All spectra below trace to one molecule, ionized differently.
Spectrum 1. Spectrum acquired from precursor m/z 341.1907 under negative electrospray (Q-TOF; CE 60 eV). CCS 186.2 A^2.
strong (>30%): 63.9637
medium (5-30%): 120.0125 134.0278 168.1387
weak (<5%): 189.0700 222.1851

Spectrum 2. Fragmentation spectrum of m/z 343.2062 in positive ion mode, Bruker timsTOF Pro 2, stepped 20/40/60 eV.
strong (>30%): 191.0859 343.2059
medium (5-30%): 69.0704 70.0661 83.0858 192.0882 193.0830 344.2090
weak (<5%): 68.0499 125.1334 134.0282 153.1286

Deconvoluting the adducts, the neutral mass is 342.1980 from 341.1907 as [M-H]-, 342.1989 from 343.2062 as [M+H]+.
{"formula": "C17H30N2O3S", "fragments": "from the [M+H]+ precursor, 134.0282 C4H8NO2S+; 125.1334 C9H17+; 83.0858 C6H11+; 70.0661 C4H8N+; 69.0704 C5H9+", "smiles": "CC1(C)CCCC(CC(=O)N2CCC(S(=O)(=O)NC3CC3)C2)C1"}
